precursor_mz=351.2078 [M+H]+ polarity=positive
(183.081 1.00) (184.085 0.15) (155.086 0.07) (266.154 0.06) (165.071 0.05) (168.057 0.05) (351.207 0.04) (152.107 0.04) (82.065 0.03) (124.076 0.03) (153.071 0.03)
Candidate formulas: C9H25F3N8O3 (+1.0 ppm), C22H26N2O2 (+3.1 ppm), C12H24F2N8O2 (+4.3 ppm), C18H32ClFO3 (-5.4 ppm), C15H31N2O5P (+9.9 ppm); 32 CHNOPSFCl formulas within 10 ppm. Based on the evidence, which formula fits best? C22H26N2O2. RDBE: 11. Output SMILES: O=C1CCCN1C1CCN(Cc2cccc(Oc3ccccc3)c2)CC1. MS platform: Bruker timsTOF Pro 2. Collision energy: 40 eV. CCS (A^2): 188.3.
